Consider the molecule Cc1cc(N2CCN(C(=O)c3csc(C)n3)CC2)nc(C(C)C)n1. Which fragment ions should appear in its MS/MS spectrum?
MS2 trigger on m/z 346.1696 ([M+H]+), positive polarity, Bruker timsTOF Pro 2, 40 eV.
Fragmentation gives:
Mass, rel. int., Annotation
126.0014, 100, C5H4NOS+
195.0596, 77, C9H11N2OS+
346.1701, 62, C17H24N5OS+
178.1348, 37, C10H16N3+
169.0440, 26, C7H9N2OS+
194.0757, 7, C9H12N3S+
328.1605, 6, C17H22N5S+
125.0176, 6, C5H5N2S+
221.1767, 6, C12H21N4+
303.1281, 5, C15H19N4OS+
163.1108, 3, 
98.0063, 3, C4H4NS+
204.1506, 3, C12H18N3+
219.1618, 2, C12H19N4+
330.1387, 2, C16H20N5OS+
Collision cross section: 191.2
